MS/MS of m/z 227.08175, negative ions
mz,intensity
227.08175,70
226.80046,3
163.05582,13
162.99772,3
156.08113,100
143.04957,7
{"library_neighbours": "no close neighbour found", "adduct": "[M-H]-", "neutral_mass": "228.0899", "formula": "C13H12N2O2", "smiles": "O=C(O)C1CC1c1cnn(-c2ccccc2)c1", "instrument": "Orbitrap ID-X", "collision_energy": "NCE 20"}
